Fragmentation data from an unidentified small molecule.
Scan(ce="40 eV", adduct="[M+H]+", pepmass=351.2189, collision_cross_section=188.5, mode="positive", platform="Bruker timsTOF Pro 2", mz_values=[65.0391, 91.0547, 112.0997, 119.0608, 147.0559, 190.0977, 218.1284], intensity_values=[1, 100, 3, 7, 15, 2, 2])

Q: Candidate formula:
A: C21H26N4O
Q: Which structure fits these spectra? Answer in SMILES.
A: CC1CN(Cc2ccccc2)CCN(C(=O)c2cnc(C3CC3)nc2)C1
